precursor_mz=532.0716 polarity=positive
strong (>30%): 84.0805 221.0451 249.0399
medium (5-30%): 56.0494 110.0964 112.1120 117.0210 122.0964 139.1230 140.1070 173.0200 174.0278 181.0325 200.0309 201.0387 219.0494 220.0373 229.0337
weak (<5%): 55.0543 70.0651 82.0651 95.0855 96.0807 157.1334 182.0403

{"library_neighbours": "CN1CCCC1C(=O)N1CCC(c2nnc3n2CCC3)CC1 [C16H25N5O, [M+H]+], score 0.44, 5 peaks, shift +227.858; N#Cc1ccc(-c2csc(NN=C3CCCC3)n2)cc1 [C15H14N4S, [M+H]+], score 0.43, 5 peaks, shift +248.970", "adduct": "[M+H]+", "formula": "C21H21F3IN3O2", "precursor_ion": "C21H22F3IN3O2+", "diagnostic_ions": "84.0805 = tetrahydropyridinium (piperidine type)", "groups": "amide, alcohol, secondary amine, aniline nitrogen, benzene ring, piperidine, aryl fluoride", "name": "Cobimetinib", "smiles": "N1(C(=O)c2ccc(F)c(F)c2Nc2ccc(I)cc2F)CC(O)(C2CCCCN2)C1", "instrument": "Orbitrap ID-X, MSn scans merged into one pseudo-MS2", "collision_energy": "merged NCE 20/30/40/60"}
